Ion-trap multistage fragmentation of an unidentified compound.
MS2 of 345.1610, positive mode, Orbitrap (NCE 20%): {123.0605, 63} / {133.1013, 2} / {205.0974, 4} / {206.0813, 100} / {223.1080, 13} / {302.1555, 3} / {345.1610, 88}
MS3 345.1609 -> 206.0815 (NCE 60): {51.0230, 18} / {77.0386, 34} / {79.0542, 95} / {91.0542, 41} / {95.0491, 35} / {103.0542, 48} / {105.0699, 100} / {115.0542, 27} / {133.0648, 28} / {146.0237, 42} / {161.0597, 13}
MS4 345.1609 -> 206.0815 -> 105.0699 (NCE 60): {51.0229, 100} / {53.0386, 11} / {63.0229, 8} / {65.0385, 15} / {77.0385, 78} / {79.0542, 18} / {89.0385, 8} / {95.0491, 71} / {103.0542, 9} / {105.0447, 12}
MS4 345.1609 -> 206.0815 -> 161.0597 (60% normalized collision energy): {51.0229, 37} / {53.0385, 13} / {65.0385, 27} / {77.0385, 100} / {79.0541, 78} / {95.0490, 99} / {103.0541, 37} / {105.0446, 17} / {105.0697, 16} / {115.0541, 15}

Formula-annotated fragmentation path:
C19H22FN2O3+ -(C8H10FN)-> C11H12NO3+ -(C3H3NO3)-> C8H9+
C19H22FN2O3+ -(C8H10FN)-> C11H12NO3+ -(CH3NO)-> C10H9O2+
{"adduct": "[M+H]+", "formula": "C19H21FN2O3", "smiles": "Cc1ccc(CNC(=O)c2coc3c2C(=O)NCC(C)(C)C3)cc1F"}
